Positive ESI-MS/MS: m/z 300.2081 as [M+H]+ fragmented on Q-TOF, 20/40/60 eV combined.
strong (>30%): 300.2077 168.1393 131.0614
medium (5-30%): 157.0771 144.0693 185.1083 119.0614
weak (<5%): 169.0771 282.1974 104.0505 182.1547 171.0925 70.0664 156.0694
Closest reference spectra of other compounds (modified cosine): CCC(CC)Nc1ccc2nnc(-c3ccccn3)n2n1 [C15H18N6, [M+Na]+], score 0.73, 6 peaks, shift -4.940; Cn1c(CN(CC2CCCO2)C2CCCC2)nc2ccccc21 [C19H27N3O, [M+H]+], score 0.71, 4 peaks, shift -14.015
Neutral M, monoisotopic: 299.1998
Formula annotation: C18H25N3O
What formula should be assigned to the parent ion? C18H26N3O+
Any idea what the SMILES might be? C=CCCC(O)CN1CCCC(c2c[nH]c3ncccc23)C1
